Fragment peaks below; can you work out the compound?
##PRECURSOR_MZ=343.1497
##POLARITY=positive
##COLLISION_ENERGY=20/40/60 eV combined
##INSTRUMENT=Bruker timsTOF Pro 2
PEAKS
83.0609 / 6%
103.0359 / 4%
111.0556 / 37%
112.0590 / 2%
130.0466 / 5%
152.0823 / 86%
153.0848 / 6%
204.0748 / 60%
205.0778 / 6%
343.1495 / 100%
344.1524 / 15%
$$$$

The [M+H]+ assignment implies a neutral mass of 343.1497 - 1.0073 = 342.1424 Da.
Elemental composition C14H17F3N6O (+2.4 ppm, RDBE 8), picked from 62 formulas within 10 ppm.
Fragment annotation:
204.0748 C8H9F3N3+, loss of C6H9N3O
152.0823 C7H10N3O+, loss of C7H8F3N3
111.0556 C5H7N2O+, loss of C9H11F3N4
83.0609 C4H7N2+, loss of C10H11F3N4O
These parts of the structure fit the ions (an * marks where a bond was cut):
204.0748 *Cc1nnc2n1CC(C(F)(F)F)CC2
152.0823 *CN(C)c1nccn(C)c1=O
111.0556 *c1nccn(C)c1=O
The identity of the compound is CN(Cc1nnc2n1CC(C(F)(F)F)CC2)c1nccn(C)c1=O, formula C14H17F3N6O.
